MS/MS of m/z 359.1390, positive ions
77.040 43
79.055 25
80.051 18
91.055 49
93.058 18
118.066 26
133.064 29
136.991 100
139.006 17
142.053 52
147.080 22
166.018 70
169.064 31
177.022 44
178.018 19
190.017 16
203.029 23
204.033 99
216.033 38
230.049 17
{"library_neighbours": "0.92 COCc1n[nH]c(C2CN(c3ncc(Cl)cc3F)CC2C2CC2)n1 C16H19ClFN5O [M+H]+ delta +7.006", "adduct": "[M+H]+", "neutral_mass": "358.1309", "formula": "C17H19ClN6O", "smiles": "COCc1n[nH]c(C2CN(c3ccc(Cl)c(C#N)n3)CC2C2CC2)n1", "instrument": "Bruker timsTOF Pro 2", "collision_energy": "60 eV", "ccs": "181.1"}
